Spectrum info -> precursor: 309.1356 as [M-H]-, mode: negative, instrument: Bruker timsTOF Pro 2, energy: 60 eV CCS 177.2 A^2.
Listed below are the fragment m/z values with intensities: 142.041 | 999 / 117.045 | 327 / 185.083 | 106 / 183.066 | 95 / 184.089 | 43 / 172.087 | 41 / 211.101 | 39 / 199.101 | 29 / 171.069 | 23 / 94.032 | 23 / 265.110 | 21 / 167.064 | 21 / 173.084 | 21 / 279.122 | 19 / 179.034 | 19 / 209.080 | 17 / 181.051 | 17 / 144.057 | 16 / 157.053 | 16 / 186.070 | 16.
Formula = C17H18N4O2
Smiles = c1coc(CNc2nc(N3CCOCC3)nc3ccccc23)c1
Name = N-[(furan-2-yl)methyl]-2-(morpholin-4-yl)quinazolin-4-amine
